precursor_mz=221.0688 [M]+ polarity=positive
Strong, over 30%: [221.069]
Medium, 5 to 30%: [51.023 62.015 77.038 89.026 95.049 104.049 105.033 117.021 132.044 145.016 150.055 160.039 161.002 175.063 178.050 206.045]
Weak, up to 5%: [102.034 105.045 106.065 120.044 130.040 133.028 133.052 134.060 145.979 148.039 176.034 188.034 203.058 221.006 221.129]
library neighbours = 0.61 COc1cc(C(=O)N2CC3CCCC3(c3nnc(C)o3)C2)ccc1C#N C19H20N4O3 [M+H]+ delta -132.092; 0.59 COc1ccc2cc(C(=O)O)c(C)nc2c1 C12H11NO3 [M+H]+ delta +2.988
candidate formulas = C11H11NO4 (+2.4 ppm), C9H13F2NOS (+3.4 ppm), C12H7N5 (-3.6 ppm); 4 CHNOPSFCl formulas within 5 ppm
formula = C11H11NO4
groups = carboxylic acid; methoxy; benzene ring; indole
smiles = COc1cc2cc(C(=O)O)[nH]c2cc1OC
instrument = Orbitrap ID-X, MSn scans merged into one pseudo-MS2
collision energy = stepped or merged NCE 20/40/45/60
